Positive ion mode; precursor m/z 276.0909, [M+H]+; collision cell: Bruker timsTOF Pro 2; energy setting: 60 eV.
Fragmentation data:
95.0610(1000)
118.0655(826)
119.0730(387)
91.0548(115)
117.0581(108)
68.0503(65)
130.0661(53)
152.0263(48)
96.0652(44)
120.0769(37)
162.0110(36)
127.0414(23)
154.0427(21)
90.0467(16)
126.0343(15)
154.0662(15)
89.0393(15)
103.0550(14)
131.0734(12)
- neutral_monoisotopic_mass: 275.0825
- Proposed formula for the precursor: C14H15ClN3O+
- Which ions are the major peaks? 152.0263 C8H7ClN+; 130.0661 C9H8N+; 119.0730 C8H9N+; 118.0655 C8H8N+; 117.0581 C8H7N+; 95.0610 C5H7N2+; 91.0548 C7H7+; 68.0503 C4H6N+
- Can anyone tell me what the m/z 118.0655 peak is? C8H8N+
- Seeing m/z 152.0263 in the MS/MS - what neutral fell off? C6H8N2O
- Telltale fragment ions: 91.0548 = benzyl/tropylium
- Give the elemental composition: C14H14ClN3O
- Index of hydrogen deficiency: 9
- Groups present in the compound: amide; benzene ring; pyrazole; aryl chloride
- Assigned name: 1-(4-chloro-2,3-dihydro-1H-indol-1-yl)-2-(1-methyl-1H-pyrazol-4-yl)ethan-1-one
- Propose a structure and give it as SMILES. Cn1cc(CC(=O)N2CCc3c(Cl)cccc32)cn1
